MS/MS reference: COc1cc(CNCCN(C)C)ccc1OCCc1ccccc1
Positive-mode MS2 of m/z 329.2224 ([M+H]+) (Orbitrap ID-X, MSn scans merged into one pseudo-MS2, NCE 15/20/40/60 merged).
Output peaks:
peaks = [(105.0697, 1.00, "C8H9+"), (77.0385, 0.37, "C6H5+"), (51.0229, 0.35), (79.0541, 0.25, "C6H7+"), (95.0491, 0.20, "C6H7O+"), (103.0541, 0.16, "C8H7+"), (241.1222, 0.14, "C16H17O2+"), (137.0595, 0.09, "C8H9O2+")]
